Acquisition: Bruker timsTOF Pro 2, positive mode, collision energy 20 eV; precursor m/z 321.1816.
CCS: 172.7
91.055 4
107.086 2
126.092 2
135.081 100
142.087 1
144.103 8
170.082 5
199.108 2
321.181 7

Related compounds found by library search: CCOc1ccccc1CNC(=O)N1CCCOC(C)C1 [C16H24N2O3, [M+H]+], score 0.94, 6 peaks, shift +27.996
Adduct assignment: [M+H]+
Formula: C17H24N2O4
2D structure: CCOc1ccccc1CNC(=O)N1CCC(C)C(C(=O)O)C1
